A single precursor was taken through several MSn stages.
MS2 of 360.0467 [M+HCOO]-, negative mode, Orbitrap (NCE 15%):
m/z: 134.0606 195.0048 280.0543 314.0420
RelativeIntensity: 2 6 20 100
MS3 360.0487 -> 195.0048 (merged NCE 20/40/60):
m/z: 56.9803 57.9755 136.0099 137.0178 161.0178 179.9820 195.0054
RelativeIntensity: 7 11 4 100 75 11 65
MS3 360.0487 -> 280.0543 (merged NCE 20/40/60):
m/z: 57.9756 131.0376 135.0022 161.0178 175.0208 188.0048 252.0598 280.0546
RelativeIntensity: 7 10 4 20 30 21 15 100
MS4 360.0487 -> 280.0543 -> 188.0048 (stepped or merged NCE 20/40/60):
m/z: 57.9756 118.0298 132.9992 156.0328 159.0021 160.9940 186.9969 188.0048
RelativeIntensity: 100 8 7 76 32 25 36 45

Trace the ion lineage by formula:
C16H14N3O3S2- -(C8H7NO3)-> C8H7N2S2-
What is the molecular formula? C15H13N3OS2. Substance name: 2-[(2,1,3-benzothiadiazol-5-ylmethyl)sulfanyl]-N-phenylacetamide. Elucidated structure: c1ccc(NC(=O)CSCc2ccc3nsnc3c2)cc1.
